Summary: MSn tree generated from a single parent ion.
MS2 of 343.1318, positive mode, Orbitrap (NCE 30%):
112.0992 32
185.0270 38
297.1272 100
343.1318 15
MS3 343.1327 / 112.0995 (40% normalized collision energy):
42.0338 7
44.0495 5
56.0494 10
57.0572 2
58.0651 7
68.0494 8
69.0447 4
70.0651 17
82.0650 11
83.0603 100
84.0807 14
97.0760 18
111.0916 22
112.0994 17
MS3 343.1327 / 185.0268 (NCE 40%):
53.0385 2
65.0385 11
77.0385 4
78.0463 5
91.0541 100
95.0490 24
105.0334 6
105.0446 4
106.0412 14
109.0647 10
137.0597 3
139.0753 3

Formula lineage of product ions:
C15H23N2O5S+, minus C9H11O5S gives C6H12N2+
C15H23N2O5S+, minus C7H14N2O2 gives C8H9O3S+
1. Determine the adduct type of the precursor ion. [M+H]+
2. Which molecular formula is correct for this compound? C15H22N2O5S
3. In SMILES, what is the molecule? COc1ccc(S(=O)(=O)N2CCCN(CC(=O)O)CC2)cc1C
